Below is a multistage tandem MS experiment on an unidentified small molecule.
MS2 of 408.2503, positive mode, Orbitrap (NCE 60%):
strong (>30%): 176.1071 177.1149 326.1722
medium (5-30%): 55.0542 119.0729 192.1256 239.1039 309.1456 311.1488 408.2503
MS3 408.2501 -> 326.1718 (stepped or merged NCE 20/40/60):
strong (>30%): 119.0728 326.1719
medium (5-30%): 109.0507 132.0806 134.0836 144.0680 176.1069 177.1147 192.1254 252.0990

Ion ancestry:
C22H30N7O+ -(C6H10)-> C16H20N7O+
1. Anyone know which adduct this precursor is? [M+H]+
2. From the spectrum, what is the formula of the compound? C22H29N7O
3. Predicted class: Organoheterocyclic compounds > Oxazinanes > Morpholines
4. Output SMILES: Cc1cc(N2CCOCC2)ccc1Nc1nc(NC2CCCCC2)c2[nH]cnc2n1
